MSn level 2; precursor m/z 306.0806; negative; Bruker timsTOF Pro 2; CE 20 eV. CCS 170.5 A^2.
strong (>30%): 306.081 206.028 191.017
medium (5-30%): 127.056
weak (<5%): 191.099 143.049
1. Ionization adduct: [M-H]-
2. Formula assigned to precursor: C15H16NO4S-
3. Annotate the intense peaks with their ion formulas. 206.028 C10H8NO2S-, 191.017 C10H7O2S-, 127.056 C10H7-
4. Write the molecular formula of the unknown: C15H17NO4S
5. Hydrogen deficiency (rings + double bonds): 8
6. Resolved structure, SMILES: CC(C)C(NS(=O)(=O)c1ccc2ccccc2c1)C(=O)O
